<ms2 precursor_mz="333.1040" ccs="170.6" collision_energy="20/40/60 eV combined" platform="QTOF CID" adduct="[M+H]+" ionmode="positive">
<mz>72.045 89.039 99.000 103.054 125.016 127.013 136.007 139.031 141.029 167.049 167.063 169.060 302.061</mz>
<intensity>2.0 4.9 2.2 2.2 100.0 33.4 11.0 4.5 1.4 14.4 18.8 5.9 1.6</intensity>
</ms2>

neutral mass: 332.0961
precursor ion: C14H22ClN2O3S+
diagnostic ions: 125.016 = chlorobenzyl
formula: C14H21ClN2O3S
smiles: CNS(=O)(=O)CC(=O)N(C)C(c1ccccc1Cl)C(C)C
